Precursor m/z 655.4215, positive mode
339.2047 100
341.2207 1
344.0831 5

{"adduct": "[2M+Na]+", "formula": "C19H28N2O2", "fragments": "339.2047 C19H28N2NaO2+", "instrument": "Bruker timsTOF Pro 2", "collision_energy": "20 eV", "ccs": "251.3"}
